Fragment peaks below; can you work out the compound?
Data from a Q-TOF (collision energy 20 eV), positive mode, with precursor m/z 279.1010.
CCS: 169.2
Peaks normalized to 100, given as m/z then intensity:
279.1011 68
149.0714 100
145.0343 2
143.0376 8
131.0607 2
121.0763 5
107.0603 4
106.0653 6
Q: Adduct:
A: [M+H]+
Q: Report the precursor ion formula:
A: C13H16ClN4O+
Q: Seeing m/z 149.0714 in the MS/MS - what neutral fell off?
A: C5H7ClN2
Q: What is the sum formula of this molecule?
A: C13H15ClN4O
Q: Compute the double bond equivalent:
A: 8
Q: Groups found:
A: amide; pyridine; pyrazole; aryl chloride
Q: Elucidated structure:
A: Cc1nn(CC(=O)NCc2ccncc2)c(C)c1Cl
